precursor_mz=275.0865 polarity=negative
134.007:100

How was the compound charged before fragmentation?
[M-H]-
Possible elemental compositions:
C22H12 (-0.4 ppm), C10H19ClF2O4 (-0.8 ppm), C14H16N2O2S (+1.9 ppm), C13H18ClFO3 (+3.4 ppm), C7H13FN8OS (+7.5 ppm); 36 CHNOPSFCl formulas within 10 ppm
Q: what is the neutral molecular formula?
C14H16N2O2S
Report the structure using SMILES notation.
O=C(O)C1CCCN(Cc2nc3ccccc3s2)C1
What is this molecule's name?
1-[(1,3-benzothiazol-2-yl)methyl]piperidine-3-carboxylic acid
Instrument:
Bruker timsTOF Pro 2
Which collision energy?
60 eV
CCS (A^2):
173.3
